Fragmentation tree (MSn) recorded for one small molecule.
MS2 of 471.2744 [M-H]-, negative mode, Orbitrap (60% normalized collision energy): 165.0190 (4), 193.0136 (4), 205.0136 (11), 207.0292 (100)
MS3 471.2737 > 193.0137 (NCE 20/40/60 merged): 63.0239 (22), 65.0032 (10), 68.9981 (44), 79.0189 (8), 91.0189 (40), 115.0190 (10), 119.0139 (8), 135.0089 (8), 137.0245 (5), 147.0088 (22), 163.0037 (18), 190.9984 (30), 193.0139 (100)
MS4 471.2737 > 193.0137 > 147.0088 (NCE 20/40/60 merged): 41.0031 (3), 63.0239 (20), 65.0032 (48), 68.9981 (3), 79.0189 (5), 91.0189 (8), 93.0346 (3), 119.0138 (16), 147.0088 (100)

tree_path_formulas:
C28H39O6- -(C19H34O)-> C9H5O5- -(CH2O2)-> C8H3O3-
1. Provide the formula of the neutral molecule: C28H40O6
2. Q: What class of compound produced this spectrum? Prenol lipids / Sesquiterpenoids
3. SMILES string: C12C(CCC1(C)C(CC(C)C)c1c(O)c(C=O)c(O)c(C=O)c1O)C(C)(O)CCC1C2C1(C)C
